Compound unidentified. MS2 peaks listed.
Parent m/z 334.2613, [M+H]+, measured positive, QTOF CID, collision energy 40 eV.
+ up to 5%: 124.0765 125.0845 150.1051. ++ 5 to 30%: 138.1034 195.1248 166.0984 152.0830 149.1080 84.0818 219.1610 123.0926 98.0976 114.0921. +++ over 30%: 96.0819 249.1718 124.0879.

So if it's [M+H]+, the molecule itself is 334.2613 - 1.0073 = 333.2540 Da.
Mass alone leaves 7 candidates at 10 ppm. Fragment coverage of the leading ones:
C15H32FN5O2 +0.1 ppm, 44%
C16H36N3O2P -1.5 ppm, 44%
C18H31N5O +3.5 ppm, 100%
C15H35N5OS -6.6 ppm, 42%
Fragment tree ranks C18H31N5O first (+3.5 ppm, RDBE 6).
Interpretation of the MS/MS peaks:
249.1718 C13H21N4O+, loss of piperidine (C5H11N)
195.1248 C9H15N4O+, loss of C9H17N
166.0984 C8H12N3O+, loss of C10H20N2
152.0830 C7H10N3O+, loss of C11H22N2
138.1034 C7H12N3+, loss of C11H20N2O
124.0879 C6H10N3+, loss of C12H22N2O
96.0819 C6H10N+, loss of C12H22N4O
Bond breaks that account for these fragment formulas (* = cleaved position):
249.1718 *CC1CCCN1CC(=O)Nc1c(C)nn(C)c1C
195.1248 *CN(*)CC(=O)Nc1c(C)nn(C)c1C
166.0984 *CC(=O)Nc1c(C)nn(C)c1C
152.0830 *C(=O)Nc1c(C)nn(C)c1C
Pretty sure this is Cc1nn(C)c(C)c1NC(=O)CN1CCCC1CN1CCCCC1 - formula checks out as C18H31N5O.
